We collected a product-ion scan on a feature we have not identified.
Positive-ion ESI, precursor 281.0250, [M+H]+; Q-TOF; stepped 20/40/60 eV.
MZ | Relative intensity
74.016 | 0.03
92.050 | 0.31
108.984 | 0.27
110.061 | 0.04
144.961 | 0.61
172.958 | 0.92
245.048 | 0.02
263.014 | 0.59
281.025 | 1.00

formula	C13H10Cl2N2O
smiles	Cc1ccnc(NC(=O)c2cc(Cl)ccc2Cl)c1
